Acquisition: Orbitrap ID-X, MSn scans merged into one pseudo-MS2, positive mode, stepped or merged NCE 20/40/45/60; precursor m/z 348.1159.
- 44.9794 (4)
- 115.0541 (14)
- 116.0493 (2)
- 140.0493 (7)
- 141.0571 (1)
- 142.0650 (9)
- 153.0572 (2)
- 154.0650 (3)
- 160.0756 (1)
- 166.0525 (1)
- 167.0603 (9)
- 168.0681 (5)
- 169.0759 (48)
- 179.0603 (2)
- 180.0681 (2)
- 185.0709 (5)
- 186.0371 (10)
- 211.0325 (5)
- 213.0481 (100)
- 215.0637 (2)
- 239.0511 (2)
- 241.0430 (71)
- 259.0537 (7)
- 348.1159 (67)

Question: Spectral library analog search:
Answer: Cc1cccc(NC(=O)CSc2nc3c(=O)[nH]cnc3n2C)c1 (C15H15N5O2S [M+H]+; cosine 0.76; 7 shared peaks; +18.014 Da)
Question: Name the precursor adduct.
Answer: [M+H]+
Question: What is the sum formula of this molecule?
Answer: C20H17N3OS
Question: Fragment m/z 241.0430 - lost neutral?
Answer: C7H9N
Question: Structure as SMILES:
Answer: Cc1cccc2cc3c(N)c(C(=O)NCc4ccccc4)sc3nc12
